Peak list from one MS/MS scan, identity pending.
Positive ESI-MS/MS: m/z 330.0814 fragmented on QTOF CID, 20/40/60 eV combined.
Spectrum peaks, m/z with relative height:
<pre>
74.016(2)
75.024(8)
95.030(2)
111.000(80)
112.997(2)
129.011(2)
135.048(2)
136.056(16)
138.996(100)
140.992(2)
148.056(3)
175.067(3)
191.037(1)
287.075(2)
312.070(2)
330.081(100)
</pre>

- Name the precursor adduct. [M+H]+
- Monoisotopic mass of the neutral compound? 329.0731
- Ion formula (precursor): C17H14ClFN3O+
- Give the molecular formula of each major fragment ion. 138.996 C7H4ClO+; 111.000 C6H4Cl+
- m/z 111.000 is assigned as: C6H4Cl+
- The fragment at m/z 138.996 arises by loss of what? C10H10FN3
- Formula: C17H13ClFN3O
- RDB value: 12
- Substructures: amide; benzene ring; pyrazole; aryl fluoride; aryl chloride
- What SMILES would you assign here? Cc1c(NC(=O)c2cccc(Cl)c2)cnn1-c1ccccc1F
